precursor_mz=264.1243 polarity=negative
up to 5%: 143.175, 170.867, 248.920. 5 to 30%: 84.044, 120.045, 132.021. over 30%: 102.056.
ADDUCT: [M-H]-
CANDIDATE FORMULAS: C14H19NO4 (+0.6 ppm), C7H16F5N5 (-3.8 ppm), C15H15N5 (-4.4 ppm), C8H20N5O3P (+4.5 ppm), C7H16FN7O3 (+6.5 ppm); 13 CHNOPSFCl formulas within 10 ppm
FORMULA: C14H19NO4
FRAGMENTS: 132.021 C8H4O2-, 120.045 C7H6NO-, 102.056 C4H8NO2-, 84.044 C4H6NO-
SMILES: CCOc1ccc(CC(=O)NCCCC(=O)O)cc1
INSTRUMENT: Bruker timsTOF Pro 2
COLLISION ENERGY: 60 eV
CCS: 227.8
